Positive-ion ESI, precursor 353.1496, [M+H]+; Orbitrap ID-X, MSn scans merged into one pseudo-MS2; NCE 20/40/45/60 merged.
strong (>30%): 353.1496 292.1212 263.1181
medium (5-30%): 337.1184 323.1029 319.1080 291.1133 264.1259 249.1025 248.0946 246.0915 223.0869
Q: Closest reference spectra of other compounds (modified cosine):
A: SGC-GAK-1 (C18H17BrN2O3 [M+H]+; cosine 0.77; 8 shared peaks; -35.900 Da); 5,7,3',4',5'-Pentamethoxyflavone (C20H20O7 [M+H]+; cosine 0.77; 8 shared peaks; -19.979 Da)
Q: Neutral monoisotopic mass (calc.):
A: 352.1423
Q: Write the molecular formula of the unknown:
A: C20H20N2O4
Q: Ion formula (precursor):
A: C20H21N2O4+
Q: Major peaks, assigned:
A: 323.1029 C18H15N2O4+; 292.1212 C18H16N2O2+; 263.1181 C17H15N2O+
Q: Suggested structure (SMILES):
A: c1cc(O)cc(-c2cnc(N)c(-c3cc(OC)c(OC)c(OC)c3)c2)c1
